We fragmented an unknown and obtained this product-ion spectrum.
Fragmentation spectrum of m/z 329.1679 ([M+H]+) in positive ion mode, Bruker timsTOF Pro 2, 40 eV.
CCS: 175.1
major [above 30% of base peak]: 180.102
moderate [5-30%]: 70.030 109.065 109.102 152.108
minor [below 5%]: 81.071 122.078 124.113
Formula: C16H22F2N2O3
Groups: amide, imide
Smiles: CC(C(=O)N1CC(CC(F)F)C1)N1C(=O)C2CCCCC2C1=O
